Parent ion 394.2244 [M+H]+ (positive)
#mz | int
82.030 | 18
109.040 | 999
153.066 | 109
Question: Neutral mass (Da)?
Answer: 393.2165
Question: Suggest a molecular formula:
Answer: C22H27N5O2
Question: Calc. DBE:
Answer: 12
Question: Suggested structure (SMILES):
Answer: Cc1ccccc1-c1cc(NC(=O)c2cnn(C3CCCC3)c2C)n(CCO)n1
Question: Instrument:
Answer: Bruker timsTOF Pro 2
Question: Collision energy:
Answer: 60 eV
Question: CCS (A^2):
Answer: 204.3
